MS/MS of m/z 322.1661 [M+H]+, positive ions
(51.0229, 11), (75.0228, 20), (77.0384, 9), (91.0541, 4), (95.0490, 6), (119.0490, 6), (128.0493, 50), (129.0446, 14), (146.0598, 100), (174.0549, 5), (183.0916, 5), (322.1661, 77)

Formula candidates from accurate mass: C18H19N5O (-0.4 ppm), C10H21ClFN9 (-1.3 ppm), C10H23N7O3S (+1.6 ppm), C15H25F2NO2S (+4.4 ppm), C7H22ClF2N9O (-4.9 ppm); 13 CHNOPSFCl formulas within 5 ppm. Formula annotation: C18H19N5O. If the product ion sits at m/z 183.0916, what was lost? C6H9N3O. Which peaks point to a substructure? 77.0384 = phenyl. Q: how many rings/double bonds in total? 12. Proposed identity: 2-[3-(PROPAN-2-YL)-5H,6H,7H,8H-[1,2,4]TRIAZOLO[4,3-A]PYRAZINE-7-CARBONYL]QUINOLINE. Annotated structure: CC(C)c1nnc2n1CCN(C(=O)c1ccc3ccccc3n1)C2. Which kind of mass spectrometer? Orbitrap ID-X, MSn scans merged into one pseudo-MS2. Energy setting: merged NCE 20/40/45/60.
